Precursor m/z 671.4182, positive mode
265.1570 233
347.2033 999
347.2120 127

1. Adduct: [2M+Na]+
2. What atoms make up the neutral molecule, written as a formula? C16H28N4O3
3. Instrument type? Bruker timsTOF Pro 2
4. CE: 60 eV
5. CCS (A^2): 267.4
